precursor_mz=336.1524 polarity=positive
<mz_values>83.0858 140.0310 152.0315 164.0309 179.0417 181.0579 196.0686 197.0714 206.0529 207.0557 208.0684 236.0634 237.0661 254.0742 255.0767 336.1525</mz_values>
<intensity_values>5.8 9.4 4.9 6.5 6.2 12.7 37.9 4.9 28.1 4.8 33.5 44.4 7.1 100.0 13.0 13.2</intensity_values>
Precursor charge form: [M+H]+
Neutral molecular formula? C17H19F2N3O2
Q: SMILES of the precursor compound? O=C(COC1CCCCC1)Nc1cc(-c2c(F)cccc2F)[nH]n1
Instrument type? Bruker timsTOF Pro 2
CE: stepped 20/40/60 eV
Collision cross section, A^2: 182.7
